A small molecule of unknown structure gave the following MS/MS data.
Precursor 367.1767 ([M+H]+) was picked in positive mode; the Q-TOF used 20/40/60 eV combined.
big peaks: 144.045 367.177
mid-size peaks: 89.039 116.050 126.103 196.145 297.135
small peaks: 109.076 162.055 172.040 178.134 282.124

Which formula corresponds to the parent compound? C20H22N4O3. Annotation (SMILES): C(=O)(c1cc(=O)c2ccccc2[nH]1)N1CCCC(c2noc(C(C)C)n2)C1.
